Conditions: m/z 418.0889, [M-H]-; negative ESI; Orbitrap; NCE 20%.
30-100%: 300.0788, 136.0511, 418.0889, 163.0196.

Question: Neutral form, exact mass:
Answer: 419.0951
Question: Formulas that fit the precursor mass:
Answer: C19H18FN3O5S (+2.5 ppm), C15H18FN3O10 (-3.4 ppm), C11H23ClFN7O3S2 (-3.5 ppm), C11H22FN5O7S2 (+4.1 ppm); 110 CHNOPSFCl formulas within 5 ppm
Question: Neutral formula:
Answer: C19H18FN3O5S
Question: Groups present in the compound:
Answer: amide, sulfone, benzene ring, pyrazole, aryl fluoride
Question: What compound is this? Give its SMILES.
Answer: Cc1nn(C2CCS(=O)(=O)C2)c(C)c1NC(=O)c1cc(=O)c2ccc(F)cc2o1
